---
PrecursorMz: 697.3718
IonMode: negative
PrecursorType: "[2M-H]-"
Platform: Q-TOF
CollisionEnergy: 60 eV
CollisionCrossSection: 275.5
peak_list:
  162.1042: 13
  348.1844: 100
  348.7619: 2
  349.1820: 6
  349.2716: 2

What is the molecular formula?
C20H23N5O
Peak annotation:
348.1844 C20H22N5O-; 162.1042 C9H12N3-
Structure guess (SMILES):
Cn1c(C(=O)N2CCC(c3n[nH]c(C4CC4)n3)CC2)cc2ccccc21
Chemical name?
2-[4-(5-cyclopropyl-1H-1,2,4-triazol-3-yl)piperidine-1-carbonyl]-1-methyl-1H-indole
